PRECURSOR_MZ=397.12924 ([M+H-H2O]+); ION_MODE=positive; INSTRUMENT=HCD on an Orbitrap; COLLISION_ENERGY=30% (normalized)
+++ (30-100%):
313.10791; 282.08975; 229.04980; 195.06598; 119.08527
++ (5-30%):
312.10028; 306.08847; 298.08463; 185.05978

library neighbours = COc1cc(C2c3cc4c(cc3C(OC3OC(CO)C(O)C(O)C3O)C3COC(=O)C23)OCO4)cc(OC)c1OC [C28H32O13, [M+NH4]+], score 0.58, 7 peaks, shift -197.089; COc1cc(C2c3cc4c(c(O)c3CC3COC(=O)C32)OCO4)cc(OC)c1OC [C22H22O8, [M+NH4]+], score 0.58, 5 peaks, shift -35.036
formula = C22H22O8
fragments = 313.10791 C18H17O5+; 282.08975 C17H14O4+; 229.04980 C13H9O4+
class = Lignans, neolignans and related compounds > Lignan lactones > Podophyllotoxins
np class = Shikimates and Phenylpropanoids > Lignans
smiles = COc1cc(C2c3cc4c(cc3C(O)C3COC(=O)C23)OCO4)cc(OC)c1OC
